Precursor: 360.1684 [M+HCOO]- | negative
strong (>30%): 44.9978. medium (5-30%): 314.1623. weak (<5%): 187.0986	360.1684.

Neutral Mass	315.1695
Formula	C16H21N5O2
Fragments	314.1623 C16H20N5O2-
Rdbe	9
Smiles	Cn1nccc1-c1ccc(CNC(=O)NC2CCOCC2)cn1
Instrument	Orbitrap ID-X
Collision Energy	NCE 20%
